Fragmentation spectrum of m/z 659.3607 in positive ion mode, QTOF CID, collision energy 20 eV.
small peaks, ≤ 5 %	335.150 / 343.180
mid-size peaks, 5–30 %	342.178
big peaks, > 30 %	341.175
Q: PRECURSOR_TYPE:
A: [2M+Na]+
Q: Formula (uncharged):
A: C17H23FN4O
Q: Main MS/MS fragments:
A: 341.175 C17H23FN4NaO+
